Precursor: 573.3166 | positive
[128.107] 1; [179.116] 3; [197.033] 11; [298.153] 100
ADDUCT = [2M+Na]+
FORMULA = C15H21N3O2
FRAGMENTS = 298.153 C15H21N3NaO2+; 197.033 C9H6N2NaO2+; 179.116 C8H16N2NaO+
SMILES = CCCN(CCC)C(=O)NCc1noc2ccccc12
INSTRUMENT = Bruker timsTOF Pro 2
COLLISION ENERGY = 40 eV
CCS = 242.7
